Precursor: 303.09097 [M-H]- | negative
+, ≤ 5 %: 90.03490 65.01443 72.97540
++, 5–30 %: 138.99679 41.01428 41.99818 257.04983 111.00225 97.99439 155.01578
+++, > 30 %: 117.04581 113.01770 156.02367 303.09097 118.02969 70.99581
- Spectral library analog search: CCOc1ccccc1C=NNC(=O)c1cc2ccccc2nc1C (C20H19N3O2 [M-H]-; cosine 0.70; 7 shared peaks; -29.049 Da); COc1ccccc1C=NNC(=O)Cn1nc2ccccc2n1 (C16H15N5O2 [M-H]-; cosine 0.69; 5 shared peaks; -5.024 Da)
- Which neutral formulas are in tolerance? C11H14F2N4O4 (-0.2 ppm), C13H21Cl2F3 (+3.3 ppm), C14H16N4O2S (-3.8 ppm), C11H18Cl2N6 (+4.1 ppm), C10H18F2O8 (+4.2 ppm); 24 CHNOPSFCl formulas within 5 ppm
- Empirical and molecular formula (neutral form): C14H16N4O2S
- What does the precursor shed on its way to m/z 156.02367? C9H9NO
- Any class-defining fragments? 41.99818 = cyanate
- Enter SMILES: CCOc1ccccc1C=NNC(=O)c1sc(N)nc1C
- Instrument: Orbitrap ID-X, MSn scans merged into one pseudo-MS2
- Energy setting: merged NCE 20/30/40/60
